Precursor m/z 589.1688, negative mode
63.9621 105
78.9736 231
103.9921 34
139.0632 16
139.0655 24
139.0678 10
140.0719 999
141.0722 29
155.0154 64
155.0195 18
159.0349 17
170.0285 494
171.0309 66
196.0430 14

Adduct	[2M-H]-
Neutral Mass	295.0878
Formula	C14H17NO4S
Fragments	170.0285 C7H8NO2S-, 140.0719 C7H10NO2-, 103.9921 C3H4O2S-, 78.9736 HNO2S-, 63.9621 O2S-
Name	(1RS,1'RS&,2RS,2'RS&)-2'-(phenylmethanesulfonamido)-[1,1'-bi(cyclopropane)]-2-carboxylic acid
Smiles	O=C(O)C1CC1C1CC1NS(=O)(=O)Cc1ccccc1
Instrument	Bruker timsTOF Pro 2
Collision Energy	60 eV
Ccs	226.4
